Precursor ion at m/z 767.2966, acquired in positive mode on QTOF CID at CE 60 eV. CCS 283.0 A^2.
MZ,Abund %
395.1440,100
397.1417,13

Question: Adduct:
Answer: [2M+Na]+
Question: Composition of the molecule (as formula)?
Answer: C17H28N2O3S2
